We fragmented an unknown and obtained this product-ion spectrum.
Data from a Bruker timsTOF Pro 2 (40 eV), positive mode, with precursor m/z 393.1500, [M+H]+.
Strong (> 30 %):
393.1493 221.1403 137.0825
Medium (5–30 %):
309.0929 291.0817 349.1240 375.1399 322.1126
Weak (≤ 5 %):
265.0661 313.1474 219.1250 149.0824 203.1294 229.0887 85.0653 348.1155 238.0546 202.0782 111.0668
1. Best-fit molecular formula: C19H22ClFN4O2
2. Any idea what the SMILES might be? Fc1ccc(C2CN(c3nccc(NC4CCCOC4)n3)CCO2)c(Cl)c1
